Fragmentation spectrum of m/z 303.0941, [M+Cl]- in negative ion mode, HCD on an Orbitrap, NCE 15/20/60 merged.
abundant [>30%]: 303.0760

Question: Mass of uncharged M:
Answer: 268.1245
Question: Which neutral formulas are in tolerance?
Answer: C13H20N2O2S (+0.6 ppm), C21H16 (-1.9 ppm), C12H22ClFO3 (+2.0 ppm), C8H15F3N6O (-4.6 ppm); 10 CHNOPSFCl formulas within 5 ppm
Question: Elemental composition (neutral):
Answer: C13H20N2O2S
